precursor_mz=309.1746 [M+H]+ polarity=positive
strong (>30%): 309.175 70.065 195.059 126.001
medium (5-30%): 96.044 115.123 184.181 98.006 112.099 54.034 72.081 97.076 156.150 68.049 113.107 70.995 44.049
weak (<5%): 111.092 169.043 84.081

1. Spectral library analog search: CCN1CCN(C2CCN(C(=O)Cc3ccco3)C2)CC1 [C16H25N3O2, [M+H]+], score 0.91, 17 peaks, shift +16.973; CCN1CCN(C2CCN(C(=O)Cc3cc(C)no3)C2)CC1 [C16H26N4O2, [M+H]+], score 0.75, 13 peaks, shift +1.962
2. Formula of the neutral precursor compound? C15H24N4OS
3. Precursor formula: C15H25N4OS+
4. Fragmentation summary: 195.059 C9H11N2OS+; 184.181 C10H22N3+; 126.001 C5H4NOS+; 115.123 C6H15N2+; 112.099 C6H12N2+; 98.006 C4H4NS+; 96.044 C5H6NO+; 70.065 C4H8N+
5. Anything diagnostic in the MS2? 70.065 = pyrrolinium (proline/pyrrolidine immonium)
6. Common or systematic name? 1-[3-(4-ethylpiperazin-1-yl)pyrrolidin-1-yl]-2-(1,3-thiazol-5-yl)ethan-1-one
7. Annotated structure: CCN1CCN(C2CCN(C(=O)Cc3cncs3)C2)CC1
8. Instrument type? Orbitrap ID-X, MSn scans merged into one pseudo-MS2
9. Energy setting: NCE 20/40/45/60 merged
